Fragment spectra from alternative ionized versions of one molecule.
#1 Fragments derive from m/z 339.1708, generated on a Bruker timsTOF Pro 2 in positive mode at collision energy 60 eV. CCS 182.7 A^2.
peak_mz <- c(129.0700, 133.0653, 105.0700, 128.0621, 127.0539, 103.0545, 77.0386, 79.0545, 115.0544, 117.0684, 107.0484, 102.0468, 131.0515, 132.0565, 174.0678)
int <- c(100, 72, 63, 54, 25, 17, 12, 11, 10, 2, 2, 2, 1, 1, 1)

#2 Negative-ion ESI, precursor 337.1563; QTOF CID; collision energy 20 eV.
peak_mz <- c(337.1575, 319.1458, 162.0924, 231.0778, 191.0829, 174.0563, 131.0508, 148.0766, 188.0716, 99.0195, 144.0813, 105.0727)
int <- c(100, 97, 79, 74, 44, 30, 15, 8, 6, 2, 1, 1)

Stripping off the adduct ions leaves 338.1635 from 339.1708 as [M+H]+, 338.1636 from 337.1563 as [M-H]-.
FORMULA	C20H22N2O3
FRAGMENTS	from the [M-H]- precursor, 319.1458 C20H19N2O2-; 231.0778 C12H11N2O3-; 191.0829 C10H11N2O2-; 174.0563 C10H8NO2-; 162.0924 C10H12NO-
SMILES	O=C(NCC1(O)Cc2ccccc2C1)NC1CCc2c(O)cccc21
